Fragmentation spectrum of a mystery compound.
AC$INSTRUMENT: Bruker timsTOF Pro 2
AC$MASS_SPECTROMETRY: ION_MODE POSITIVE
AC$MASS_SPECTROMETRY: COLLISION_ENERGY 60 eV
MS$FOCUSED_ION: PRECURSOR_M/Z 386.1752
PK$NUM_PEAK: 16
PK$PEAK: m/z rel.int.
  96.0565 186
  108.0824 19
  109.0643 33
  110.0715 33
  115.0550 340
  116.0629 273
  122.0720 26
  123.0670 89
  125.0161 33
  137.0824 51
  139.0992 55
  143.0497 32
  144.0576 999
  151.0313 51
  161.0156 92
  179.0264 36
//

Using [M+H]+, the arithmetic 386.1752 - 1.0073 gives 385.1679 Da for M.
Of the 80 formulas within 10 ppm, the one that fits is C20H24ClN5O (+2.6 ppm, RDBE 11).
Explained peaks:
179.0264 C10H8ClO+, loss of C10H17N5
161.0156 C10H6Cl+, loss of C10H19N5O
151.0313 C9H8Cl+, loss of C11H17N5O
139.0992 C6H11N4+, loss of C14H14ClNO
137.0824 C6H9N4+, loss of C14H16ClNO
123.0670 C5H7N4+, loss of C15H18ClNO
116.0629 C9H8+, loss of C11H17ClN5O
115.0550 C9H7+, loss of C11H18ClN5O
96.0565 C4H6N3+, loss of C16H19ClN2O
Fragment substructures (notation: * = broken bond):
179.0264 *C(=O)C1CC1c1cccc(Cl)c1
151.0313 *C1CC1c1cccc(Cl)c1
139.0992 *N(C)Cc1nccc(N)n1
137.0824 *N(C)Cc1nccc(N)n1
Formula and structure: C20H24ClN5O; CN(Cc1nccc(N)n1)C1CCN(C(=O)C2CC2c2cccc(Cl)c2)C1
